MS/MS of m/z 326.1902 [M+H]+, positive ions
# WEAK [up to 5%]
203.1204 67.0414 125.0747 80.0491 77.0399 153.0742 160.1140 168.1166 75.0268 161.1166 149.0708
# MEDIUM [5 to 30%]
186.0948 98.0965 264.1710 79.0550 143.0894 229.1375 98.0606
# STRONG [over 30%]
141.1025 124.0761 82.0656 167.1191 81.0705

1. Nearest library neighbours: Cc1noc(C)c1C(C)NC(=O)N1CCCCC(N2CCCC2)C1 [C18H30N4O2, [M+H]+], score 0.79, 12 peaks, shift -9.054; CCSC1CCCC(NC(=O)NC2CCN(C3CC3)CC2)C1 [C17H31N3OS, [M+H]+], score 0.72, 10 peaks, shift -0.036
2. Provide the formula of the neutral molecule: C16H27N3O2S
3. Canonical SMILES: CCSC1CCCC(NC(=O)NC(C)c2c(C)noc2C)C1
4. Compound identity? 3-[1-(3,5-dimethyl-1,2-oxazol-4-yl)ethyl]-1-[3-(ethylsulfanyl)cyclohexyl]urea
5. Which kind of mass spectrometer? Bruker timsTOF Pro 2
6. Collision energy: stepped 20/40/60 eV
7. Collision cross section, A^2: 180.2
